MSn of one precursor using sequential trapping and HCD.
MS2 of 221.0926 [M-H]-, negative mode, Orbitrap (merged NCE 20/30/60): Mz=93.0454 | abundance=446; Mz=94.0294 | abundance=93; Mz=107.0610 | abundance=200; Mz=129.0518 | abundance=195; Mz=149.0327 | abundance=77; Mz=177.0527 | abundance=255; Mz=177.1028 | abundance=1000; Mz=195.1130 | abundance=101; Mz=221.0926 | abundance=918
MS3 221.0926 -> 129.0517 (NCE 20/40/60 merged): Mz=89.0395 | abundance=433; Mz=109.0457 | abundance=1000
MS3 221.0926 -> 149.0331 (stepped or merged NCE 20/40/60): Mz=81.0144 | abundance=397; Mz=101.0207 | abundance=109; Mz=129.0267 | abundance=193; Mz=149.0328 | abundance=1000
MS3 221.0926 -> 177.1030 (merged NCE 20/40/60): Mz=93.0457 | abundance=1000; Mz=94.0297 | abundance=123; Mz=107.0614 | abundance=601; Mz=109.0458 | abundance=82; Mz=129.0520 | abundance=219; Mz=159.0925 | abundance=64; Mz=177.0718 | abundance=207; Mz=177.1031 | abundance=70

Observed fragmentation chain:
C11H13N2O3- -(CO2)-> C10H13N2O-
Elemental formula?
C11H14N2O3
Predicted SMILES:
O=C(O)c1ccnc(N2CCCC2CO)c1
State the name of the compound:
2-[2-(hydroxymethyl)pyrrolidin-1-yl]pyridine-4-carboxylic acid
